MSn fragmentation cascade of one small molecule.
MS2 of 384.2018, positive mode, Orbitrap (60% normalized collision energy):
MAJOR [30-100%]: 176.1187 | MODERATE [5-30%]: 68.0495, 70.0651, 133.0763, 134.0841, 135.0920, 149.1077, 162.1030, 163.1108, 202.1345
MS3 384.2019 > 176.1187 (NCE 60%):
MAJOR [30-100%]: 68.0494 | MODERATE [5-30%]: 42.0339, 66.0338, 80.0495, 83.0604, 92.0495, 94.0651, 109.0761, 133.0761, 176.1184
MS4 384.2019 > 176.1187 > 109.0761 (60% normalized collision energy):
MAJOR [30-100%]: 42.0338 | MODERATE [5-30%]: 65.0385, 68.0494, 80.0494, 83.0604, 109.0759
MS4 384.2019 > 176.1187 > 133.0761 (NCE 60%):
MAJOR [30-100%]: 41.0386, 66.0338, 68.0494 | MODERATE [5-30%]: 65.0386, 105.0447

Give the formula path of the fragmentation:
C18H25F3N5O+ -(C8H11F3N2O)-> C10H14N3+ -(C4H5N)-> C6H9N2+
C18H25F3N5O+ -(C8H11F3N2O)-> C10H14N3+ -(C2H5N)-> C8H9N2+
1. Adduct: [M+H]+
2. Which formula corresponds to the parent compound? C18H24F3N5O
3. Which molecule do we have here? 3-[4-(2-cyclopropyl-6-methylpyrimidin-4-yl)piperazin-1-yl]-1-(2,2,2-trifluoroethyl)pyrrolidin-2-one
4. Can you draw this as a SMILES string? Cc1cc(N2CCN(C3CCN(CC(F)(F)F)C3=O)CC2)nc(C2CC2)n1
